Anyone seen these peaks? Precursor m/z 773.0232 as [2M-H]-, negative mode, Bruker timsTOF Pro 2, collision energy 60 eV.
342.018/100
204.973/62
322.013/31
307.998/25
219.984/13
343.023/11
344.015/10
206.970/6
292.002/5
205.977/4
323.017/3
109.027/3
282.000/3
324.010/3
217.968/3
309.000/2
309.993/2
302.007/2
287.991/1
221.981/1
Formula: C13H13ClF3NO5S
Fragments: 219.984 C7H7ClNO3S-, 109.027 C4H4F3-
Smiles: COc1ccc(S(=O)(=O)N2CCC(C(=O)O)(C(F)(F)F)C2)cc1Cl
